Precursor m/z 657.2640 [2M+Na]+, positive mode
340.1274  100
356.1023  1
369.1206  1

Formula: C16H19N3O4
Instrument: Bruker timsTOF Pro 2
Collision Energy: 20 eV
Ccs: 245.2
